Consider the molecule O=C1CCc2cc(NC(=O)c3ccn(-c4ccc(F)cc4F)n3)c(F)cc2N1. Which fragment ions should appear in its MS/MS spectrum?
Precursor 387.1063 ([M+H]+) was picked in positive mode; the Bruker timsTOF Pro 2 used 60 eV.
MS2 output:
[113.021,57]
[132.025,70]
[134.041,109]
[146.041,91]
[152.032,404]
[153.043,175]
[159.036,212]
[165.046,538]
[178.035,100]
[179.042,105]
[179.062,92]
[181.059,87]
[189.047,210]
[207.037,999]
[207.057,498]
CCS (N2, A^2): 199.6
